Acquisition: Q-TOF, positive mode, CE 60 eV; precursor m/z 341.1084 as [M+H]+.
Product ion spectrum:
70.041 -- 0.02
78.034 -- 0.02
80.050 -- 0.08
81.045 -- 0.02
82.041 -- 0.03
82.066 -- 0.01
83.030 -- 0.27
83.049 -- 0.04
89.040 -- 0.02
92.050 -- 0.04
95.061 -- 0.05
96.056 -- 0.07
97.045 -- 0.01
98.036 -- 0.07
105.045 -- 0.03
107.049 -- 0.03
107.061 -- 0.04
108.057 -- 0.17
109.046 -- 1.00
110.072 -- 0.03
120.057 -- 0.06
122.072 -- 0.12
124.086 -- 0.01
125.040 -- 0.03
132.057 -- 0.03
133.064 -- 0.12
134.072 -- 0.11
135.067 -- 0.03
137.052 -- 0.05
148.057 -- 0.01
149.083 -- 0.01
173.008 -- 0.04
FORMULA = C14H17FN4O3S
GROUPS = sulfonamide, benzene ring, aryl fluoride
SMILES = Cc1cccc(S(=O)(=O)NCC2CCC(c3ncn[nH]3)O2)c1F
NAME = 2-fluoro-3-methyl-N-{[(2R,5S)-5-(1H-1,2,4-triazol-5-yl)oxolan-2-yl]methyl}benzene-1-sulfonamide
